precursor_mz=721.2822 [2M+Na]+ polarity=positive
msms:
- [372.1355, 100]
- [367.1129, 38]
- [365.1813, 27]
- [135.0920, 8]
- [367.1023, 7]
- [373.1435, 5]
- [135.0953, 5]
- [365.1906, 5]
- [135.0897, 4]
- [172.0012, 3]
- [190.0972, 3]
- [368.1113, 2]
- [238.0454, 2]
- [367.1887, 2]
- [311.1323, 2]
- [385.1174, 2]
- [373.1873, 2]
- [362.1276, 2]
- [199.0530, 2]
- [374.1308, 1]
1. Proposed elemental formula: C17H23N3O3S
2. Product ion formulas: 372.1355 C17H23N3NaO3S+, 135.0920 C8H11N2+
3. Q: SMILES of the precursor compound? c1(OCC)ccc(S(=O)(=O)NCc2cnn3c2CCCC3)cc1C
4. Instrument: Bruker timsTOF Pro 2
5. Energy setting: stepped 20/40/60 eV
6. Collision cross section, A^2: 265.9
